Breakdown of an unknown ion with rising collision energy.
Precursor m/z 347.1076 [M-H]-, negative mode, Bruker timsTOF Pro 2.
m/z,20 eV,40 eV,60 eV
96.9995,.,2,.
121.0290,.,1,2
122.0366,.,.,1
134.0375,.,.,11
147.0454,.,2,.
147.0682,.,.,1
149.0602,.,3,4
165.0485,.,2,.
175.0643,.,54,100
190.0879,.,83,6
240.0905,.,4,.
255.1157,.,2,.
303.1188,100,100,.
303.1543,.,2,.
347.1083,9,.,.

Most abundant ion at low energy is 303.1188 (C16H19N2O2S-); at high energy it is 175.0643 (C10H9NO2-).
Question: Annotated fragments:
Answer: 303.1188 C16H19N2O2S-; 190.0879 C11H12NO2-; 175.0643 C10H9NO2-; 134.0375 C8H6O2-
Question: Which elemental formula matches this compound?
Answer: C17H20N2O4S
Question: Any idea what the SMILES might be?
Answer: COc1ccc(C2CCCN2Cc2nc(C(=O)O)cs2)cc1OC
